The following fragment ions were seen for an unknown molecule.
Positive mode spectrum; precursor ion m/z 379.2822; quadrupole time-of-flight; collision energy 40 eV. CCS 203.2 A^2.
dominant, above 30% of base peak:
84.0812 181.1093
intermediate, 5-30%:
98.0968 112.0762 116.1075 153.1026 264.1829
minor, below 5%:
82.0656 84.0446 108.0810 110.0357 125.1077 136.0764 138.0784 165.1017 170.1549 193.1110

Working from [M+H]+: M = 379.2822 - 1.0073 = 378.2749 Da.
Mass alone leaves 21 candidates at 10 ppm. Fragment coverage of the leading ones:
C16H35FN6O3 -1.4 ppm, 94%
C19H34N6O2 +1.6 ppm, 100%
C14H35ClN10 +3.8 ppm, 93%
C17H33F3N6 +8.0 ppm, 96%
Since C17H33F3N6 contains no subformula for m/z 170.1549, and C19H34N6O2 yields C10H20NO+, the latter is preferred.
Fragments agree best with C19H34N6O2, which has 6 rings plus double bonds and a +1.6 ppm error.
Product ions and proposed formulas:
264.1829 C13H22N5O+, loss of C6H13NO
181.1093 C8H13N4O+, loss of C11H22N2O
170.1549 C10H20NO+, loss of C9H15N5O
153.1026 C8H13N2O+, loss of C11H22N4O
116.1075 C6H14NO+, loss of C13H21N5O
112.0762 C6H10NO+, loss of C13H25N5O
108.0810 C7H10N+, loss of C12H25N5O2
98.0968 C6H12N+, loss of C13H23N5O2
84.0812 C5H10N+, loss of C14H25N5O2; tetrahydropyridinium (piperidine type)
Here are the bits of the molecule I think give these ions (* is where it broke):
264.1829 *C(C)(C)CNC(=O)c1nnn(C2CCNCC2)c1C
181.1093 *n1nnc(C(=O)NCC(*)(C)C)c1C
170.1549 *CC(C)(C)N1CC(C)OC(C)C1
116.1075 *N1CC(C)OC(C)C1
Best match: N-[2-(2,6-dimethylmorpholin-4-yl)-2-methylpropyl]-5-methyl-1-(piperidin-4-yl)-1H-1,2,3-triazole-4-carboxamide (C19H34N6O2), SMILES Cc1c(C(=O)NCC(C)(C)N2CC(C)OC(C)C2)nnn1C1CCNCC1
Stereo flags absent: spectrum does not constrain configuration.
